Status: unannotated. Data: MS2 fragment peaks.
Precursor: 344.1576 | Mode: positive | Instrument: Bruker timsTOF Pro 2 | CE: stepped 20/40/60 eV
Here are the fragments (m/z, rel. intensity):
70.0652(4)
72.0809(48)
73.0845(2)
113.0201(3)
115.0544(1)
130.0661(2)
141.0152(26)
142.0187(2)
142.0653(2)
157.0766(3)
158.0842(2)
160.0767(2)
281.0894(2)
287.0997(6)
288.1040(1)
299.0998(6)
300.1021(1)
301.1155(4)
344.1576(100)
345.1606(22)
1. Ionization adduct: [M+H]+
2. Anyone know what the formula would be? C19H19F2N3O
3. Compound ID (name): N-{1-[2-(dimethylamino)ethyl]-1H-indol-6-yl}-2,6-difluorobenzamide
4. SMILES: c1cc2ccn(CCN(C)C)c2cc1NC(=O)c1c(F)cccc1F
